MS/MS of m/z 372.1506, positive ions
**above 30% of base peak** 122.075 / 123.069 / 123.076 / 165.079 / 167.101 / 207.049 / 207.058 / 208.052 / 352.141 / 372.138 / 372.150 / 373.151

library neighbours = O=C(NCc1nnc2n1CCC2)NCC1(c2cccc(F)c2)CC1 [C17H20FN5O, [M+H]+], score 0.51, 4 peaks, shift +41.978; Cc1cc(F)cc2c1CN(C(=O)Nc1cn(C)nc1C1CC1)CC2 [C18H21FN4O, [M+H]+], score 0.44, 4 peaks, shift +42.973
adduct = [M+Na]+
neutral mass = 349.1602
formula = C18H21F2N3O2
precursor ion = C18H21F2N3NaO2+
smiles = Cn1cc(C2OCCC2CNC(=O)c2ccc(C(C)(F)F)cc2)cn1
instrument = Bruker timsTOF Pro 2
collision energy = stepped 20/40/60 eV
ccs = 197.3
